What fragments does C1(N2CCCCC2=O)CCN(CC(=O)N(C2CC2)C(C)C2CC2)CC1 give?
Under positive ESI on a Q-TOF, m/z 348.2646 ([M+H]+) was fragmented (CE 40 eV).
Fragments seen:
m_z = [280.2030, 195.1500, 181.1340, 166.1235, 152.1077, 138.0918, 98.0965, 96.0811]
i = [4, 37, 2, 8, 100, 3, 3, 31]
ion = ["C15H26N3O2+", "C11H19N2O+", "C10H17N2O+", "C10H16NO+", "C9H14NO+", "C8H12NO+", "C6H12N+", "C6H10N+"]
Collision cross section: 191.6
